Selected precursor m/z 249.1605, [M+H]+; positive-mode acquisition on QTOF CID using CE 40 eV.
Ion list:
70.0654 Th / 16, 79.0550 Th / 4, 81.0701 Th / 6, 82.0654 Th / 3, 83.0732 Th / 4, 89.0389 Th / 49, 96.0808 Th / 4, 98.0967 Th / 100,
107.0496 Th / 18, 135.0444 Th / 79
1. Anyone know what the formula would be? C14H20N2O2
2. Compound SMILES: CC1NCCCC1NC(=O)c1cccc(CO)c1
